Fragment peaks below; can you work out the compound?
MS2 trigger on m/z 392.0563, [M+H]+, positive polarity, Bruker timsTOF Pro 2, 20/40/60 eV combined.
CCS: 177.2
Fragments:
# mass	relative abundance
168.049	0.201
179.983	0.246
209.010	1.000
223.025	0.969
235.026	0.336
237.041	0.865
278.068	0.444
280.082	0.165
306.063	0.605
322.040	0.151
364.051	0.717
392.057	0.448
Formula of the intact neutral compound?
C14H13ClF3N5OS
Structure, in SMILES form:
O=C(c1cnns1)N1CCCN(c2ncc(C(F)(F)F)cc2Cl)CC1
